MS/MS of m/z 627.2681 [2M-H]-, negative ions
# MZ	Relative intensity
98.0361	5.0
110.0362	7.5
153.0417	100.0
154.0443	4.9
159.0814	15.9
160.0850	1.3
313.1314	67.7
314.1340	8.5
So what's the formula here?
C16H18N4O3
MS2 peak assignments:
313.1314 C16H17N4O3-, 159.0814 C11H11O-, 153.0417 C5H5N4O2-, 110.0362 C4H4N3O-, 98.0361 C3H4N3O-
SMILES:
Cc1ccc(C)c2c(C)c(C(=O)NCCc3n[nH]c(=O)[nH]3)oc12
Compound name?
3,4,7-trimethyl-N-[2-(5-oxo-4,5-dihydro-1H-1,2,4-triazol-3-yl)ethyl]-1-benzofuran-2-carboxamide
Instrument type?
Bruker timsTOF Pro 2
CE:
60 eV
CCS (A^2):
231.2
